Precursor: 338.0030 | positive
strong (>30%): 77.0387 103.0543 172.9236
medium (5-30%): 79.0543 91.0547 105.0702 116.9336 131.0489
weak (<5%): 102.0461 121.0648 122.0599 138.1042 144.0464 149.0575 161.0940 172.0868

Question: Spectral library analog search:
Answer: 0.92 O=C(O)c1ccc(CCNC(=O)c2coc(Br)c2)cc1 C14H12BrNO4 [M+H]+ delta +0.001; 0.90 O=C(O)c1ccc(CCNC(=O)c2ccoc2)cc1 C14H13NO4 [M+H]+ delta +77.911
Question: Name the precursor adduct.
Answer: [M+H]+
Question: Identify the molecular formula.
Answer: C14H12BrNO4
Question: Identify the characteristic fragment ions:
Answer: 91.0547 = benzyl/tropylium, 77.0387 = phenyl
Question: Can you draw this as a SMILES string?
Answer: O=C(O)c1ccc(CCNC(=O)c2ccc(Br)o2)cc1
Question: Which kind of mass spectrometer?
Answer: Bruker timsTOF Pro 2
Question: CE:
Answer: 60 eV
